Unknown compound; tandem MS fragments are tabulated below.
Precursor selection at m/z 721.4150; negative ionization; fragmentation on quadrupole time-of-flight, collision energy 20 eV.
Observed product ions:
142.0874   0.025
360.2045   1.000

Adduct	[2M-H]-
Formula	C18H27N5O3
Smiles	OC(=O)C1(C)CCCN(C(=O)NCc2cc(C)nc(N3CCCC3)n2)C1
